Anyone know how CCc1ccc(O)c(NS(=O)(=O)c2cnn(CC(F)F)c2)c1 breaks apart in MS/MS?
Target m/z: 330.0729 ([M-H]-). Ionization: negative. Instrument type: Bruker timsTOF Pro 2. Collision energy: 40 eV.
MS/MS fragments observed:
**MEDIUM** 91.030 [C5H3N2-],111.036 [C5H4FN2-],195.004 [C5H5F2N2O2S-]
**STRONG** 131.042 [C5H5F2N2-]
